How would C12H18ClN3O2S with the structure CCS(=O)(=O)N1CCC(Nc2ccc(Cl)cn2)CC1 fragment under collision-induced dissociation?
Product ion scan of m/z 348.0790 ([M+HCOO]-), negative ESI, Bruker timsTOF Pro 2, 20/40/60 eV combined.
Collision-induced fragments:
302.074	999	C12H17ClN3O2S-
210.080	472	C10H13ClN3-
127.007	83
93.001	50	C2H5O2S-
